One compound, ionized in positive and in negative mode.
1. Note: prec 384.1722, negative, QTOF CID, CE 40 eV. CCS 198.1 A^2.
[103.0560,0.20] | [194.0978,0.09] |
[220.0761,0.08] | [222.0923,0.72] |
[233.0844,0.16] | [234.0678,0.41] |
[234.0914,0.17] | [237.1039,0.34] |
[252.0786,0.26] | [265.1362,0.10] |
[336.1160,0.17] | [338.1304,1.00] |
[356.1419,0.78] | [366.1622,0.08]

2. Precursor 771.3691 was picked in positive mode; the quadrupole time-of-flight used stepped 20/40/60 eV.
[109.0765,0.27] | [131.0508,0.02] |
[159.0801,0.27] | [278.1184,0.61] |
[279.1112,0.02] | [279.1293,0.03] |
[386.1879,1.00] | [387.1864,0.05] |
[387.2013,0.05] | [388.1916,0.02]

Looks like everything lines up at 385.1795 from 384.1722 as [M-H]-; 385.1809 from 771.3691 as [2M+H]+ neutral.
{"formula": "C24H23N3O2", "fragments": "from the [M-H]- precursor, 356.1419 C22H18N3O2-, 338.1304 C22H16N3O-, 237.1039 C15H13N2O-, 234.0678 C14H8N3O-, 222.0923 C15H12NO-", "smiles": "O=C(Nc1ccccc1C(=O)NCc1cccnc1)c1ccc(C2CCC2)cc1"}
